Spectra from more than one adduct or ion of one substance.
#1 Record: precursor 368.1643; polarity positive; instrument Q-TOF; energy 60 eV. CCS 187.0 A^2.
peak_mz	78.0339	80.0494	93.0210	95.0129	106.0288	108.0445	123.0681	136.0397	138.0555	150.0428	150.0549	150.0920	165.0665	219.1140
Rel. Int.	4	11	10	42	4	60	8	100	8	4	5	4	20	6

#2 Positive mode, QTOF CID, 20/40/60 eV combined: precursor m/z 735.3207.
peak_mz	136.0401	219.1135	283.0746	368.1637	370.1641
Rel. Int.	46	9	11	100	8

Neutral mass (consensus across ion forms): 367.1570 from 368.1643 as [M+H]+, 367.1567 from 735.3207 as [2M+H]+
formula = C17H25N3O4S
fragments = from the [2M+H]+ precursor, 368.1637 C17H26N3O4S+, 283.0746 C12H15N2O4S+, 219.1135 C12H15N2O2+, 136.0401 C7H6NO2+
name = N-cyclopentyl-1-(6-methoxypyridine-3-carbonyl)piperidine-3-sulfonamide
smiles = COc1ccc(C(=O)N2CCCC(S(=O)(=O)NC3CCCC3)C2)cn1
